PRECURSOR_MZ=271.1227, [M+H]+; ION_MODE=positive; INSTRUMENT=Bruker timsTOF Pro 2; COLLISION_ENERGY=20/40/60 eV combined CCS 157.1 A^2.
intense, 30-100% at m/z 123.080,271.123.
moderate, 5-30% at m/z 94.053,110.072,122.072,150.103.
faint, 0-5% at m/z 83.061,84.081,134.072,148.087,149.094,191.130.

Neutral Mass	270.1150
Precursor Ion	C11H19N4O2S+
Fragments	150.103 C8H12N3+, 110.072 C5H8N3+, 94.053 C5H6N2+
Formula	C11H18N4O2S
Rdbe	5
Groups	sulfonamide; pyrrolidine; pyrimidine
Name	N-[(1-methanesulfonylpyrrolidin-3-yl)methyl]-6-methylpyrimidin-4-amine
Smiles	Cc1cc(NCC2CCN(S(C)(=O)=O)C2)ncn1
